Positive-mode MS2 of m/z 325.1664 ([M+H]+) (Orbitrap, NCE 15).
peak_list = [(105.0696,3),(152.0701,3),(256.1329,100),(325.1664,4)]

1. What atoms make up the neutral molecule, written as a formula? C18H20N4O2
2. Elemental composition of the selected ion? C18H21N4O2+
3. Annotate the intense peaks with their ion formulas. 256.1329 C16H18NO2+
4. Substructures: methoxy, benzene ring
5. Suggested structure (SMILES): COc1cc(CNn2cnnc2)ccc1OCCc1ccccc1
